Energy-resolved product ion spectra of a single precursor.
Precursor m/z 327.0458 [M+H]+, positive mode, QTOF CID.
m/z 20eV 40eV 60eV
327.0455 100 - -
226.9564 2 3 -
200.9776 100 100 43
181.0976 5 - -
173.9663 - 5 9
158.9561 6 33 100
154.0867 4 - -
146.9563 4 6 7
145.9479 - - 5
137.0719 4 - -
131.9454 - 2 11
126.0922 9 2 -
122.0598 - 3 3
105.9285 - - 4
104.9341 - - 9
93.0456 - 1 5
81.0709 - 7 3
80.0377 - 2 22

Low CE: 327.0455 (C12H16BrN4O2+) most intense. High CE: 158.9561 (C4H4BrN2+) most intense.
- Peak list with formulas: 200.9776 C5H6BrN4+, 158.9561 C4H4BrN2+, 80.0377 C4H4N2+
- What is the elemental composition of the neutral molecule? C12H15BrN4O2
- Give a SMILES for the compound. CC1CC(c2nc(Cn3cc(Br)cn3)no2)CCO1
